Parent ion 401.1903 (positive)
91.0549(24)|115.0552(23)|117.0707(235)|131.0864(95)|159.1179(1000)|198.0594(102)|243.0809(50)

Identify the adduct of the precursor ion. [M+H]+. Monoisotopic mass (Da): 400.1821. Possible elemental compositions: C22H28N2O3S (+2.4 ppm), C22H28F4S (-4.4 ppm), C17H33ClO8 (-8.4 ppm), C16H33FN2O4S2 (-8.9 ppm); 104 CHNOPSFCl formulas within 10 ppm. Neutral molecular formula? C22H28N2O3S. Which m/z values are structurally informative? 91.0549 = benzyl/tropylium. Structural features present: amide, sulfone, aniline nitrogen, benzene ring. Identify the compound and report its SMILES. Cc1ccc(S(C)(=O)=O)cc1NCC(=O)NC(C)c1ccc2c(c1)CCCC2. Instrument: Bruker timsTOF Pro 2. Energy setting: 20/40/60 eV combined. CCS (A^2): 195.0.
